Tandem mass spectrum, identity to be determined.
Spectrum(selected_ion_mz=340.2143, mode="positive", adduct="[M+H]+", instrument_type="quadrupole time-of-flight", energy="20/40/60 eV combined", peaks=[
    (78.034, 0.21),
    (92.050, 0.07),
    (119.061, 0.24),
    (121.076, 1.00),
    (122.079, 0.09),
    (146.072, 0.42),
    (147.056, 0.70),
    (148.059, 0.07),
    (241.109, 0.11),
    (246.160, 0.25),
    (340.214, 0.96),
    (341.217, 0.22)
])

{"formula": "C19H25N5O", "name": "N2-[3-(4-methylpiperidine-1-carbonyl)pyridin-2-yl]-N1-(pyridin-2-yl)ethane-1,2-diamine", "smiles": "CC1CCN(C(=O)c2cccnc2NCCNc2ccccn2)CC1"}
